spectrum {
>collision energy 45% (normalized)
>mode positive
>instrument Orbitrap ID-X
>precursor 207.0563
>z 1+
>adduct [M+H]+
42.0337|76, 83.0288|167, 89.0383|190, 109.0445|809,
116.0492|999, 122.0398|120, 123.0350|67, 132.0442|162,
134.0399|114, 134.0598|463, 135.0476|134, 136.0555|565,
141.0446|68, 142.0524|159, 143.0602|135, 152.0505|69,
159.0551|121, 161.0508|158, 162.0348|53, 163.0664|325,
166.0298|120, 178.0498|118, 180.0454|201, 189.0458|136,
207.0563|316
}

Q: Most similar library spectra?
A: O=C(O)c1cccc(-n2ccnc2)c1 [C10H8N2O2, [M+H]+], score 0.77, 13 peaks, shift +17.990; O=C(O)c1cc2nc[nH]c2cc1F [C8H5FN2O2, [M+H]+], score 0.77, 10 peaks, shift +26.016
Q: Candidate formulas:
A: C10H7FN2O2 (-0.6 ppm), C11H11O2P (-3.1 ppm), C12H11ClO (-4.0 ppm), C13H6N2O (+4.9 ppm); 6 CHNOPSFCl formulas within 5 ppm
Q: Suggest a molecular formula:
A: C10H7FN2O2
Q: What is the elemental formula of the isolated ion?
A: C10H8FN2O2+
Q: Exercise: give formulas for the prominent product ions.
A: 163.0664 C9H8FN2+, 142.0524 C9H6N2+, 109.0445 C7H6F+
Q: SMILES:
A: O=C(O)c1ccc(-n2cccn2)c(F)c1
